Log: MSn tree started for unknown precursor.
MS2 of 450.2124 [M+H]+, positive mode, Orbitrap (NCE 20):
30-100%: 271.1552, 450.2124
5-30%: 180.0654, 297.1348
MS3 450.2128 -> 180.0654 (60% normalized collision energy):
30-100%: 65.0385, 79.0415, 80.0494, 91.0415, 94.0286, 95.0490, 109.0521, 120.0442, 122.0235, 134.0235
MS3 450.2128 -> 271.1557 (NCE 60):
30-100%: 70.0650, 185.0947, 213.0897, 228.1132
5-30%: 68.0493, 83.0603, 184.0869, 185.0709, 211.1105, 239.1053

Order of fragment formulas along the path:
C24H28N5O4+ -(C15H18N4O)-> C9H10NO3+
C24H28N5O4+ -(C9H9NO3)-> C15H19N4O+
Q: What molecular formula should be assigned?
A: C24H27N5O4
Q: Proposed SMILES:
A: COc1ccc(-c2ccc(N3CCN(C(=O)Nc4cc(OC)cc(OC)c4)CC3)nn2)cc1
